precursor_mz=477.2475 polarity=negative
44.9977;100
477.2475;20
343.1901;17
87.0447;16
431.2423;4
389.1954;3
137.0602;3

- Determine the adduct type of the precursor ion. [M+HCOO]-
- Write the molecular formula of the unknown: C25H36O6
- Major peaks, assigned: 431.2423 C25H35O6-, 389.1954 C22H29O6-, 343.1901 C21H27O4-, 87.0447 C4H7O2-, 44.9977 CHO2-
- What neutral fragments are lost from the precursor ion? CH2O2 (formic acid from the adduct) to 431.2423
- Chemical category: Lipids and lipid-like molecules > Steroids and steroid derivatives > Hydroxysteroids
- Give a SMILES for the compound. C(CC)C(=O)OC1(C(=O)CO)CCC2C3CCC4=CC(=O)CCC4(C)C3C(O)CC21C
- What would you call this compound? hydrocortisone butyrate
- Instrument: Orbitrap ID-X, MSn scans merged into one pseudo-MS2
- Energy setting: merged NCE 15/20/40/60
